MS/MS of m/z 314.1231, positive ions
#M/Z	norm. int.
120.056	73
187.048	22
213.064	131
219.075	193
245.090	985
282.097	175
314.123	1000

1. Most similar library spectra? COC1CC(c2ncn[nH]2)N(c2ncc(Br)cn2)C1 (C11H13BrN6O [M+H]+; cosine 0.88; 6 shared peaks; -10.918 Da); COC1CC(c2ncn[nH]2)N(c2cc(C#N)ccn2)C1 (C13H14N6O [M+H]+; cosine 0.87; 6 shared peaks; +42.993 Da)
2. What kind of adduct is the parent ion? [M+H]+
3. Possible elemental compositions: C13H14F3N5O (+2.5 ppm), C14H23Cl2F2N (-5.6 ppm), C9H21FN5O2PS (+6.6 ppm); 36 CHNOPSFCl formulas within 10 ppm
4. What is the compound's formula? C13H14F3N5O
5. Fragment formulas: 282.097 C12H11F3N5+; 245.090 C11H12F3N2O+; 219.075 C9H10F3N2O+; 213.064 C10H8F3N2+
6. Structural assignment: COC1CC(c2ncn[nH]2)N(c2cccc(C(F)(F)F)n2)C1
7. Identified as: 2-[(2S,4R)-4-methoxy-2-(1H-1,2,4-triazol-5-yl)pyrrolidin-1-yl]-6-(trifluoromethyl)pyridine
8. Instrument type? Bruker timsTOF Pro 2
9. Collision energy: 20 eV
10. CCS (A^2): 162.6
